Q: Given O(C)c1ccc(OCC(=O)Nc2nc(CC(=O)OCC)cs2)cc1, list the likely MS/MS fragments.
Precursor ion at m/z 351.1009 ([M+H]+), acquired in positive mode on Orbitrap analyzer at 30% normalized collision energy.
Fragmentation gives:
ABUNDANT (> 30 %): 113.0166	186.0455	187.0534	199.0534	277.0641	351.1004. LESS ABUNDANT (5–30 %): 125.0165	137.0595.
